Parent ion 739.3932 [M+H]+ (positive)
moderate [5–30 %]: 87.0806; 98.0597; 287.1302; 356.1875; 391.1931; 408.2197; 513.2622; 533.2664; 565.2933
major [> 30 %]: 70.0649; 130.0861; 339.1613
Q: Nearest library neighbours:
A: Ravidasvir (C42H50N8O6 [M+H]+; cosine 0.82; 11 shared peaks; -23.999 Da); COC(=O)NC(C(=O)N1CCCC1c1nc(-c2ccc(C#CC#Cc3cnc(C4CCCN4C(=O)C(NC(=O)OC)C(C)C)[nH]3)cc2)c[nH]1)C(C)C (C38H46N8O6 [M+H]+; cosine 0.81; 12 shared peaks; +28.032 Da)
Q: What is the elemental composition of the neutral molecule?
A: C40H50N8O6
Q: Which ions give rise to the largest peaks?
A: 339.1613 C22H19N4+; 130.0861 C6H12NO2+; 70.0649 C4H8N+
Q: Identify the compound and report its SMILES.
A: COC(=O)NC(C(=O)N1CCCC1c1ncc(-c2ccc(-c3ccc(-c4cnc(C5CCCN5C(=O)C(NC(=O)OC)C(C)C)[nH]4)cc3)cc2)[nH]1)C(C)C
Q: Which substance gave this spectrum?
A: Daclatasvir
Q: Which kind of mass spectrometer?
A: Orbitrap ID-X
Q: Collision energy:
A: NCE 45%
